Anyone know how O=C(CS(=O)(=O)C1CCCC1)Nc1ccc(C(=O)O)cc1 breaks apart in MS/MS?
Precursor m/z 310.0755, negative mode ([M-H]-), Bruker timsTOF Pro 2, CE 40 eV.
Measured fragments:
63.962 3 O2S-
78.985 53 CH3O2S-
92.050 14 C6H6N-
118.029 100 C7H4NO-
136.040 3 C7H6NO2-
147.048 5 C6H11O2S-
162.020 13 C8H4NO3-
173.028 12 C7H9O3S-
Ion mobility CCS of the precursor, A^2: 172.0
